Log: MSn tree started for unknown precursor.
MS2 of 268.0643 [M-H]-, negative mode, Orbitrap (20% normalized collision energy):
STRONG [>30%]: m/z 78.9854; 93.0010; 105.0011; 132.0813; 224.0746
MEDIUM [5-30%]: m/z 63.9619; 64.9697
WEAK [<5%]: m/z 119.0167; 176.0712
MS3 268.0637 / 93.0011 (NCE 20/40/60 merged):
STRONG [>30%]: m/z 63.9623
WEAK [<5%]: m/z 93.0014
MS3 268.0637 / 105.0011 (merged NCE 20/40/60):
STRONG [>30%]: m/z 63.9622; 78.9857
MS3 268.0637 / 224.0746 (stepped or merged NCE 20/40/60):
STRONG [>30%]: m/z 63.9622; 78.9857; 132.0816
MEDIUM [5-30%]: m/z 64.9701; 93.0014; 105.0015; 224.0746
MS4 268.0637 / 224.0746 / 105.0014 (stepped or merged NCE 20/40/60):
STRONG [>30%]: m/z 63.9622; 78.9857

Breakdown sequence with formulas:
C12H14NO4S-, minus C10H9NO2 gives C2H5O2S-
C12H14NO4S-, minus C9H9NO2 gives C3H5O2S-
C12H14NO4S-, minus CO2 gives C11H14NO2S-, minus C8H9N gives C3H5O2S-
Question: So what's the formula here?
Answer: C12H15NO4S
Question: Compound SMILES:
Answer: O=C(O)C(c1ccccc1)N1CCS(=O)(=O)CC1
